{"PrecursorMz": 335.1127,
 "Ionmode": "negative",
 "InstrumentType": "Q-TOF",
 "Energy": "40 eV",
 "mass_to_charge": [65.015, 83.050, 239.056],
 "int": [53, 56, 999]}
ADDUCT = [M-H]-
FORMULA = C16H15F3N4O
SMILES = OC12CCN(c3cc(C(F)(F)F)nc(-c4ccncc4)n3)CC1C2
